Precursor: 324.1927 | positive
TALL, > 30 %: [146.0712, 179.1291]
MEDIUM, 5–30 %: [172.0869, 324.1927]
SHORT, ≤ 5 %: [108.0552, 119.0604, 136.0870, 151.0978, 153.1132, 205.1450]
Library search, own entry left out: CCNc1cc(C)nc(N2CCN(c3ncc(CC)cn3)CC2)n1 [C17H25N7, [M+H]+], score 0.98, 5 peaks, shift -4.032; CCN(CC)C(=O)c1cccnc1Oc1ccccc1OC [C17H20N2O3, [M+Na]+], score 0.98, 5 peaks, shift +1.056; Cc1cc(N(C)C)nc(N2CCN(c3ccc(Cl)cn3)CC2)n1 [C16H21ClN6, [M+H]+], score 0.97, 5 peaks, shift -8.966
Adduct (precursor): [M+H]+
Anyone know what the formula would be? C17H21N7
Can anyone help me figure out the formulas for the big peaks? 179.1291 C9H15N4+; 172.0869 C10H10N3+; 146.0712 C8H8N3+
Which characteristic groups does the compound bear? nitrile, pyridine, piperazine, pyrimidine
SMILES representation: CCNc1cc(C)nc(N2CCN(c3cc(C#N)ccn3)CC2)n1
Which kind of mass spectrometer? Orbitrap ID-X
Energy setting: NCE 45
